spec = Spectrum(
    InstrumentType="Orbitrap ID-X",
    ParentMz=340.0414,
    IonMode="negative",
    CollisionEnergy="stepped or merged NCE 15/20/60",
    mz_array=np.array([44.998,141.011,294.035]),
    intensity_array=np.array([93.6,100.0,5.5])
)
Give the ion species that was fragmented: [M+HCOO]-
What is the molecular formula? C14H14ClNO2S
Inferred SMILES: Cc1cc(Cl)ccc1OCCNC(=O)c1cccs1
